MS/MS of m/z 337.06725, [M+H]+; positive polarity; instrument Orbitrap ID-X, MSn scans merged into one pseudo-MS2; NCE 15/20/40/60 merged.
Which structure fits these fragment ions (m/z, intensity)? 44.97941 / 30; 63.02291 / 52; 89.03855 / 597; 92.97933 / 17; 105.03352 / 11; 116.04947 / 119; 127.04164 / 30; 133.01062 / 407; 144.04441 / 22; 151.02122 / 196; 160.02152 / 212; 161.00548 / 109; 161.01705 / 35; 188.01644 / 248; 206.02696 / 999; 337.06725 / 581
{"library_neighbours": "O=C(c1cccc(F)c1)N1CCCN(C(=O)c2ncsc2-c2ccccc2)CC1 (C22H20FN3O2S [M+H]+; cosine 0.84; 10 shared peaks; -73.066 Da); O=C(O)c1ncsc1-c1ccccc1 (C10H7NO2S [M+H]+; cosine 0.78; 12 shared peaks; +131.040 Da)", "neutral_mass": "336.0602", "formula": "C15H16N2O3S2", "precursor_ion": "C15H17N2O3S2+", "smiles": "CS(=O)(=O)C1CCN(C(=O)c2ncsc2-c2ccccc2)C1"}
